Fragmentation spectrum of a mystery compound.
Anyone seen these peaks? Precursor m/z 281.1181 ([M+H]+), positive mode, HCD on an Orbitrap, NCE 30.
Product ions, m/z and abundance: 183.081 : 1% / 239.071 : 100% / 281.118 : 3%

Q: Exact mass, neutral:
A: 280.1099
Q: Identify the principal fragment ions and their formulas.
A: 239.071 C15H11O3+
Q: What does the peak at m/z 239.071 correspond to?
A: C15H11O3+
Q: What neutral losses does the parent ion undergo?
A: C3H6 (propene) to 239.071
Q: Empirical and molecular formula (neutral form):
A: C18H16O3
Q: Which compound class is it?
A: Phenylpropanoids and polyketides > Isoflavonoids > Isoflav-2-enes
Q: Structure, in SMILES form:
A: CC(C)Oc1ccc2c(=O)c(-c3ccccc3)coc2c1
Q: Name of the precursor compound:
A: ipriflavone
